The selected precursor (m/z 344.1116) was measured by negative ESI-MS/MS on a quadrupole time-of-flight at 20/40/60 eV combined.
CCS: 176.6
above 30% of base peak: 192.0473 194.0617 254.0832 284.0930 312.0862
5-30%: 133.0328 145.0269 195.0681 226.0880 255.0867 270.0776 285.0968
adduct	[M-H]-
neutral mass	345.1188
precursor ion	C16H17F3NO4-
fragments	312.0862 C15H13F3NO3-, 284.0930 C16H14NO4-, 145.0269 C7H4F3-
neutral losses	CH4O (methanol) to 312.0862
formula	C16H18F3NO4
rdbe	7
groups	ester, amide, methoxy, benzene ring, trifluoromethyl
smiles	COC(=O)C(NC(=O)C1CCOCC1)c1ccccc1C(F)(F)F
